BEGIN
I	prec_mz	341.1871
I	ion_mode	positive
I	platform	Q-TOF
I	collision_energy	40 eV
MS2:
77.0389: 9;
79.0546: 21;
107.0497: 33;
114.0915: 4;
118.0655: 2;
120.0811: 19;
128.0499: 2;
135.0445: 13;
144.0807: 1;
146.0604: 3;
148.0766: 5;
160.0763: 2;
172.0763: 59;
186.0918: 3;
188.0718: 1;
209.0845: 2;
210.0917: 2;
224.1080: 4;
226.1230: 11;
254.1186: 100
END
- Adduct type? [M+H]+
- Which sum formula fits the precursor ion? C20H25N2O3+
- Precursor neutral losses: C4H9NO (morpholine) to 254.1186
- Which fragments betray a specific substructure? 77.0389 = phenyl
- Neutral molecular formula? C20H24N2O3
- Groups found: amide; tertiary amine; benzene ring; morpholine; furan
- Candidate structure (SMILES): O=C(C1CC1c1ccco1)N(CCN1CCOCC1)c1ccccc1
